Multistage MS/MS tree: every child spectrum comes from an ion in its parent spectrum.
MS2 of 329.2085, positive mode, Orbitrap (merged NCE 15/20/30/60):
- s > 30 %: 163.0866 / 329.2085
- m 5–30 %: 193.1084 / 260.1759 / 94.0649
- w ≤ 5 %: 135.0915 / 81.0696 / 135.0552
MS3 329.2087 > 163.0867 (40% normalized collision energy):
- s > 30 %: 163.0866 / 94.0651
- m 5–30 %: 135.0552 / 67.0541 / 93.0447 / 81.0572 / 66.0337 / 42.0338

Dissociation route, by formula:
C17H25N6O+ -(C8H14N4)-> C9H11N2O+
{"adduct": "[M+H]+", "formula": "C17H24N6O", "smiles": "Cn1nc2c(c1C(=O)N1CCCC(Cn3ccnn3)C1)CCCC2", "name": "2-methyl-3-{3-[(1H-1,2,3-triazol-1-yl)methyl]piperidine-1-carbonyl}-4,5,6,7-tetrahydro-2H-indazole"}
